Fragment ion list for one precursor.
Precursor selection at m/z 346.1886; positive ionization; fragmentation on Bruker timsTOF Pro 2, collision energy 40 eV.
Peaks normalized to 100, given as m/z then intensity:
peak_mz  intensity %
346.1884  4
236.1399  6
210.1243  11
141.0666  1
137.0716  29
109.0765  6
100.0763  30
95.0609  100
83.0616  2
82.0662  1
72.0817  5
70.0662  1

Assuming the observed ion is [M+H]+, M is 346.1886 - 1.0073 = 345.1813 Da.
Note: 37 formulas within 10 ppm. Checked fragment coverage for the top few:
C14H24FN5O4 +0.3 ppm, 100%
C15H28N3O4P -1.2 ppm, 100%
C17H23N5O3 +3.6 ppm, 100%
C12H24ClN9O +6.1 ppm, 100%
C14H27N5O3S -6.2 ppm, 100%
Tied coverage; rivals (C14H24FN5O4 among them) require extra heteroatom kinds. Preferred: C17H23N5O3, +3.6 ppm, RDBE 9.
Consistent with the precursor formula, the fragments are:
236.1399 C12H18N3O2+, loss of C5H6N2O
210.1243 C10H16N3O2+, loss of C7H8N2O
137.0716 C7H9N2O+, loss of C10H15N3O2
109.0765 C6H9N2+, loss of C11H15N3O3
100.0763 C5H10NO+, loss of C12H14N4O2; methylene-morpholinium
95.0609 C5H7N2+, loss of C12H17N3O3
72.0817 C4H10N+, loss of C13H14N4O3
Fragment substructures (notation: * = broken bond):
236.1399 *C1CN(C(=O)CCc2ccnn2C)CC(C)O1
210.1243 *N1CC(C)OC(c2nc(C3CC3)no2)C1
137.0716 *C(=O)CCc1ccnn1C
109.0765 *CCc1ccnn1C
The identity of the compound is CC1CN(C(=O)CCc2ccnn2C)CC(c2nc(C3CC3)no2)O1, formula C17H23N5O3.
